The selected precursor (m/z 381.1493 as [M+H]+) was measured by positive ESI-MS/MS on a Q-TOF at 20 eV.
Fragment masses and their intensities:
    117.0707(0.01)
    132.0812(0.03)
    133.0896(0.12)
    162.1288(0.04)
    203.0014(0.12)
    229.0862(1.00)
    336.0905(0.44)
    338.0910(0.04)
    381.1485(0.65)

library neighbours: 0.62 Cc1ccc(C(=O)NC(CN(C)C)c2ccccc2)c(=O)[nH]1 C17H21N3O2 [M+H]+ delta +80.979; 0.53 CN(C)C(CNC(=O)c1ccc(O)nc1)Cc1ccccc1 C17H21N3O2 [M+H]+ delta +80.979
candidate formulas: C18H30ClFOS2 (+2.5 ppm), C17H27Cl2FN2O2 (-3.5 ppm), C18H24N2O5S (+3.8 ppm), C16H24N6OS2 (-8.6 ppm); 117 CHNOPSFCl formulas within 10 ppm
formula: C18H24N2O5S
fragments: 336.0905 C16H18NO5S+; 203.0014 C7H7O5S+; 162.1288 C11H16N+; 133.0896 C9H11N+
smiles: COC(=O)c1cc(S(=O)(=O)NC(C)C(c2ccccc2)N(C)C)c(C)o1
